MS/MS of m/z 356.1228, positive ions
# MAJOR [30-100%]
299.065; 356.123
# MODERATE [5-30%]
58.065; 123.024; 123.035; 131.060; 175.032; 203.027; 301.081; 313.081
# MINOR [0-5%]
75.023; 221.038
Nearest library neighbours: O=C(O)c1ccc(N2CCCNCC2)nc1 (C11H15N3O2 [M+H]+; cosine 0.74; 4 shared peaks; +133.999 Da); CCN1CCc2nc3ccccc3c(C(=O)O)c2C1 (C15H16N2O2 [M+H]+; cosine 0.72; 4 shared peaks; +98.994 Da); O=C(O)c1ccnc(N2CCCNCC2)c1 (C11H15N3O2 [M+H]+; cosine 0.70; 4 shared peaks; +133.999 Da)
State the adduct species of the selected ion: [M+H]+
Empirical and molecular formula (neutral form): C19H18FN3OS
Annotated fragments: 313.081 C17H14FN2OS+, 301.081 C16H14FN2OS+, 299.065 C16H12FN2OS+, 203.027 C10H7N2OS+, 175.032 C9H7N2S+, 123.024 C7H4FO+, 75.023 C6H3+, 58.065 C3H8N+
Which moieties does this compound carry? ketone; tertiary amine; benzene ring; pyridine; thiophene; aryl fluoride
Translate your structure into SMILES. CCN1CCc2nc3sc(C(=O)c4ccc(F)cc4)c(N)c3cc2C1
Compound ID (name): (3-amino-6-ethyl-5,6,7,8-tetrahydrothieno[2,3-b][1,6]naphthyridin-2-yl)(4-fluorophenyl)methanone
MS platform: Orbitrap ID-X, MSn scans merged into one pseudo-MS2
Which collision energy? NCE 20/40/45/60 merged
